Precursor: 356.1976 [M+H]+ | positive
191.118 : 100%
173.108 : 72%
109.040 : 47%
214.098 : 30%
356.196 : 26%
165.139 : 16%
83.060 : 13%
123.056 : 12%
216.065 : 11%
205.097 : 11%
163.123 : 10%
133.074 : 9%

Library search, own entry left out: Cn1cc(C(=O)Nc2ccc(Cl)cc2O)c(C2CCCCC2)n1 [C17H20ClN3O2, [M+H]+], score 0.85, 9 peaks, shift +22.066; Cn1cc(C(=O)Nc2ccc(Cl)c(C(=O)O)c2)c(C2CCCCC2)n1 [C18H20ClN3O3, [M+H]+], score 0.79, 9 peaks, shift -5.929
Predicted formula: C20H25N3O3
Formula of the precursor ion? C20H26N3O3+
How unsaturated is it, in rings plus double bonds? 10
Functional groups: carboxylic acid, amide, benzene ring, pyrazole
Annotated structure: C1CCC(c2nn(C)cc2C(=O)Nc2ccc(CCC(=O)O)cc2)CC1
What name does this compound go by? 3-[4-(3-cyclohexyl-1-methyl-1H-pyrazole-4-amido)phenyl]propanoic acid
Instrument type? Bruker timsTOF Pro 2
Which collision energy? 40 eV
CCS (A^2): 188.1
